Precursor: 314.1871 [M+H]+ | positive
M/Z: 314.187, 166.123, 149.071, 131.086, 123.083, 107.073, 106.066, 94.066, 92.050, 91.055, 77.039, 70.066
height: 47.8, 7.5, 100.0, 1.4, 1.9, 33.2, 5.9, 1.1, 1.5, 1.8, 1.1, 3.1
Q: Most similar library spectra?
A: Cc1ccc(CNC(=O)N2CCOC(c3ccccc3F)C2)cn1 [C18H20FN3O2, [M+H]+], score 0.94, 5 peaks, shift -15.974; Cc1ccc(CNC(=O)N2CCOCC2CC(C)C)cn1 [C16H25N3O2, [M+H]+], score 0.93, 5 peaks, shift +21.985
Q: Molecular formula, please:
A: C18H23N3O2
Q: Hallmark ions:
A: 70.066 = pyrrolinium (proline/pyrrolidine immonium)
Q: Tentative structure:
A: CCc1ccc(C2CCCN2C(=O)NCc2ccc(C)nc2)o1
Q: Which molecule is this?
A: 2-(5-ethylfuran-2-yl)-N-[(6-methylpyridin-3-yl)methyl]pyrrolidine-1-carboxamide
Q: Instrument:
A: Bruker timsTOF Pro 2
Q: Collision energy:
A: stepped 20/40/60 eV
Q: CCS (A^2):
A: 180.7
